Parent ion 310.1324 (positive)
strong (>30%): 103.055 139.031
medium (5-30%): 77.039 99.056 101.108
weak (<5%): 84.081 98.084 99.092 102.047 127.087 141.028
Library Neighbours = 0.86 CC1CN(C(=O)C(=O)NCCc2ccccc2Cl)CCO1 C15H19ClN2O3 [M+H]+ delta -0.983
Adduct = [M+H]+
Formula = C15H20ClN3O2
Precursor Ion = C15H21ClN3O2+
Fragments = 139.031 C8H8Cl+, 103.055 C8H7+, 101.108 C5H13N2+, 99.056 C4H7N2O+, 77.039 C6H5+
Diagnostic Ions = 77.039 = phenyl
Smiles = Cc1cccc(CC(=O)N2CCCN(C(N)=O)CC2)c1Cl
Instrument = Bruker timsTOF Pro 2
Collision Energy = 60 eV
Ccs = 167.1
